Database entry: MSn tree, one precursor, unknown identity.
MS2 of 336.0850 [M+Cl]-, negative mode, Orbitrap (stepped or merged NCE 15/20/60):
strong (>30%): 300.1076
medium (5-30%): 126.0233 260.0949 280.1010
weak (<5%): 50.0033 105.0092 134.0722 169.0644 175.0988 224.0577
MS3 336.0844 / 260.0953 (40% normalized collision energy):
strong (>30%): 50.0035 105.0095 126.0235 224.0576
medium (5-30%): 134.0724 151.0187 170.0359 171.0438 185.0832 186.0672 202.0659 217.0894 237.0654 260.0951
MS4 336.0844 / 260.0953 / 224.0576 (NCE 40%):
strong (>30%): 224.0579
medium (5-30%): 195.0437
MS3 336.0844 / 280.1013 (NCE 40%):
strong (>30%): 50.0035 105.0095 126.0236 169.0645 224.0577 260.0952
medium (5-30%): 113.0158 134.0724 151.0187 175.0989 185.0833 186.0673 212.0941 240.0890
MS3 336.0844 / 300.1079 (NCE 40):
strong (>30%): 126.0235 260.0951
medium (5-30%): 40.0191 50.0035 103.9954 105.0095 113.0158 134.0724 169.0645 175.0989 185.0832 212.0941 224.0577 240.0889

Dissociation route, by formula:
C12H14ClF3N5O-, minus ClF2H3 gives C12H11FN5O-, minus CH5F gives C11H6N5O-
C12H14ClF3N5O-, minus ClFH2 gives C12H12F2N5O-
C12H14ClF3N5O-, minus ClH gives C12H13F3N5O-
Molecular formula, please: C12H14F3N5O
Write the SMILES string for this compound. Cc1nn(C)c(C)c1-c1cc(C(=O)NCC(F)(F)F)[nH]n1
